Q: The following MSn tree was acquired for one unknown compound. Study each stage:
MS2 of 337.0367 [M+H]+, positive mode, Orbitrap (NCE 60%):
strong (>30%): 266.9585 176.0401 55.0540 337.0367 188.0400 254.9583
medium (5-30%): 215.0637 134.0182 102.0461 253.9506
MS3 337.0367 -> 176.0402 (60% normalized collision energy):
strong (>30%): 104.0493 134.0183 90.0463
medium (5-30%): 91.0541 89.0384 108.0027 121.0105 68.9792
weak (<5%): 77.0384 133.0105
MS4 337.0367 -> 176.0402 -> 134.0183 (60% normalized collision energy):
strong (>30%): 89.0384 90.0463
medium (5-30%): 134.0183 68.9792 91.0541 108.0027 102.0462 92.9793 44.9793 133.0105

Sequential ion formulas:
C15H18BrN2S+ -(C6H10Br)-> C9H8N2S+ -(CH2N2)-> C8H6S+
1. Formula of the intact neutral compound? C15H17BrN2S
2. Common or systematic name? 1-[4-(4-bromophenyl)-1,3-thiazol-2-yl]azepane
3. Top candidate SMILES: Brc1ccc(-c2csc(N3CCCCCC3)n2)cc1
